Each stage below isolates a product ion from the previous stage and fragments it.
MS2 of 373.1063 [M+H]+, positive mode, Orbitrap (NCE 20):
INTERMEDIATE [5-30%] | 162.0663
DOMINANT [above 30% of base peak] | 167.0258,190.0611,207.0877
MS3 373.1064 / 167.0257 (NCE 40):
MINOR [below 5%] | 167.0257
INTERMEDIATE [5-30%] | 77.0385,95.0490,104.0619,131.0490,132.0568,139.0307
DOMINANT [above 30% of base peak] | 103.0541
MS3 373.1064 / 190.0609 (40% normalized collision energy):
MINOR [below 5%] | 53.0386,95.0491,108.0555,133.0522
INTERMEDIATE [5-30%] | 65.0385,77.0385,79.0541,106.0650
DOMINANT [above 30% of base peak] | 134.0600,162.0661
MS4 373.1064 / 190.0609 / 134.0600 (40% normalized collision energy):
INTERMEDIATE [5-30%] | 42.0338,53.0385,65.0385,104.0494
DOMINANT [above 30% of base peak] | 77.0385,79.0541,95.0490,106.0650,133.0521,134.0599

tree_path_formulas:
C18H18ClN4O3+, minus C9H10N4O2 gives C9H8ClO+
C18H18ClN4O3+, minus C9H10ClNO gives C9H8N3O2+, minus CN2O gives C8H8NO+
Question: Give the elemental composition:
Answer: C18H17ClN4O3
Question: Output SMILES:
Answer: Cc1nc2cc[nH]n2c(=O)c1CC(=O)NC1CCOc2c(Cl)cccc21
